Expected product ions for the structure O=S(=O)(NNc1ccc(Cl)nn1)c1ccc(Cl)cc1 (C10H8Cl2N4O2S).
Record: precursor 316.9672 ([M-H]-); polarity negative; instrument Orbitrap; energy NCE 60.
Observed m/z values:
[174.9617: 1.000, 111.0000: 0.949, 126.9950: 0.266, 154.9898: 0.112, 44.9976: 0.105, 63.9621: 0.028]
